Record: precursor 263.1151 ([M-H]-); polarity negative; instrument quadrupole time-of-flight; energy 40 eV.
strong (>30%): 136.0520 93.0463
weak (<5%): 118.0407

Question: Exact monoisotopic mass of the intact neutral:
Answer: 264.1222
Question: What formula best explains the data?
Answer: C12H16N4O3
Question: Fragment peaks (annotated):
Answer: 136.0520 C6H6N3O-; 93.0463 C5H5N2-
Question: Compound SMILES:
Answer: CC1(NC(=O)Nc2ccc(C(N)=O)nc2)CCOC1
